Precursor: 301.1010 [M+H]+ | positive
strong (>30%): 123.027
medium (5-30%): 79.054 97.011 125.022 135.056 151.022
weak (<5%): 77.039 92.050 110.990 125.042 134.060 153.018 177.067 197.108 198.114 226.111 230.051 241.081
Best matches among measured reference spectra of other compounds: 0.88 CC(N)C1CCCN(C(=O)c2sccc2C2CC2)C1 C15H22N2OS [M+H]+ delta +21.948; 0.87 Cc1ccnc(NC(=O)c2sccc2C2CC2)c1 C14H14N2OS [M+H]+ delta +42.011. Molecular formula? C16H16N2O2S. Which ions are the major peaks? 151.022 C8H7OS+; 135.056 C7H7N2O+; 125.042 C7H9S+; 123.027 C7H7S+; 97.011 C5H5S+; 79.054 C6H7+; 77.039 C6H5+. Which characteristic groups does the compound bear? amide, benzene ring, thiophene. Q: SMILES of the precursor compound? CC(=O)Nc1cccc(NC(=O)c2sccc2C2CC2)c1. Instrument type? Bruker timsTOF Pro 2. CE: 40 eV. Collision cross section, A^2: 168.6.
